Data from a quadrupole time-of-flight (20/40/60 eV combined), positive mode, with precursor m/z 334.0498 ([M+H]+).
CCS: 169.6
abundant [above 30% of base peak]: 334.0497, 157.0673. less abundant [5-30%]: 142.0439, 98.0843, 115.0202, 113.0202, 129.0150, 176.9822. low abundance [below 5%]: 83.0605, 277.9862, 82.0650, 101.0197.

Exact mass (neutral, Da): 333.0417
Precursor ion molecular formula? C12H14F2N3O2S2+
What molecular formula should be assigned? C12H13F2N3O2S2
What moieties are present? aniline nitrogen; sulfonamide; benzene ring; aryl fluoride
What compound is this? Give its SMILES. CC(C)(C)c1nnc(NS(=O)(=O)c2c(F)cccc2F)s1
